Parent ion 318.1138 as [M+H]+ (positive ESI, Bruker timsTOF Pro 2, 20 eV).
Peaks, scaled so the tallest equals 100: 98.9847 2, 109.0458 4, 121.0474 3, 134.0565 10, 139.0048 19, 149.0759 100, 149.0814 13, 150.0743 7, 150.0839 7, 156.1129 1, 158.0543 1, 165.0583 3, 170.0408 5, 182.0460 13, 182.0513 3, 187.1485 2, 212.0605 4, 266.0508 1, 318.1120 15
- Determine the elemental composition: C17H16FNO4
- Which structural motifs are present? carboxylic acid; amide; benzene ring; furan; aryl fluoride
- Known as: 5-{[cyclopropyl(4-fluorophenyl)methyl](methyl)carbamoyl}furan-3-carboxylic acid
- Structure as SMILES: CN(C(=O)c1cc(C(=O)O)co1)C(c1ccc(F)cc1)C1CC1
